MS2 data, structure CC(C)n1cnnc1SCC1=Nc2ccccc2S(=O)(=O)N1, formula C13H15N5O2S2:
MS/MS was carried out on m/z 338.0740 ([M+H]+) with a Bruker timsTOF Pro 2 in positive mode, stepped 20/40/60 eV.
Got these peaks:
70.0408 5
92.0503 14
108.0450 5
119.0611 6
156.0120 9
226.9949 26
296.0278 100
338.0747 16
Ion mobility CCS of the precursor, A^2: 171.7
